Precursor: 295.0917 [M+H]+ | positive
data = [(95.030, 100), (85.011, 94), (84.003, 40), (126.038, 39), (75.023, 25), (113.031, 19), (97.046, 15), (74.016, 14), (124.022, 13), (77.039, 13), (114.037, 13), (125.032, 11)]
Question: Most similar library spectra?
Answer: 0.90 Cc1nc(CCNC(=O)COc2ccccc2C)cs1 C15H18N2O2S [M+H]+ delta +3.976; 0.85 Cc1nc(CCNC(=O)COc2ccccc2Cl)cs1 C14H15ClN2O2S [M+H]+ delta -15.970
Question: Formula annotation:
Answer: C14H15FN2O2S
Question: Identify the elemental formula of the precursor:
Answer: C14H16FN2O2S+
Question: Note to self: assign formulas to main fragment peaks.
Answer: 126.038 C6H8NS+; 95.030 C6H4F+; 75.023 C6H3+
Question: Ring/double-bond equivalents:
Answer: 8
Question: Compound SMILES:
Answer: Cc1nc(CCNC(=O)COc2ccc(F)cc2)cs1
Question: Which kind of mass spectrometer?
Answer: Bruker timsTOF Pro 2
Question: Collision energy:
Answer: 60 eV
Question: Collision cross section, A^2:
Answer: 170.4
